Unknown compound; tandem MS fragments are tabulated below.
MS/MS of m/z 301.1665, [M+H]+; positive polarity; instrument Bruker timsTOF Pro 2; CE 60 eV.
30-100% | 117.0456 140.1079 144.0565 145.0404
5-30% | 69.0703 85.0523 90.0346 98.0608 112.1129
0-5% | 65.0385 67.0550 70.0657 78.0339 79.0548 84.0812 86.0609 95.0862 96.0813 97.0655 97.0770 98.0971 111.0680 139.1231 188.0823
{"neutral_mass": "300.1586", "precursor_ion": "C16H21N4O2+", "fragments": "145.0404 C8H5N2O+, 140.1079 C8H14NO+, 117.0456 C7H5N2+", "formula": "C16H20N4O2", "rdbe": "9", "groups": "amide; lactam; pyridine; imidazole", "smiles": "O=C(NCCN1CCCCCC1=O)c1cn2ccccc2n1"}
